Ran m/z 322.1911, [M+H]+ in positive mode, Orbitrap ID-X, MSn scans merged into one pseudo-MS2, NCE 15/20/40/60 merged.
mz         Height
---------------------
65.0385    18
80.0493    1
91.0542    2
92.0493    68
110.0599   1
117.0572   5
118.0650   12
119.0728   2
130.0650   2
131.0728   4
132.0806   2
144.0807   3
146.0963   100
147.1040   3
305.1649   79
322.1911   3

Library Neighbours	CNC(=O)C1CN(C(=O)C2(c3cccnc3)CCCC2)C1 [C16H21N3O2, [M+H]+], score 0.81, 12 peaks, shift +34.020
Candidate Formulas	C20H23N3O (-0.9 ppm), C12H27N5O3S (+1.1 ppm), C15H23F4N3 (+3.2 ppm), C13H20FN9 (+3.9 ppm), C17H24FN3O2 (-4.5 ppm); 8 CHNOPSFCl formulas within 5 ppm
Formula	C20H23N3O
Smiles	NC1c2ccccc2CC1NC(=O)C1(c2cccnc2)CCCC1
Name	N-[(1R,2R)-1-amino-2,3-dihydro-1H-inden-2-yl]-1-(pyridin-3-yl)cyclopentane-1-carboxamide
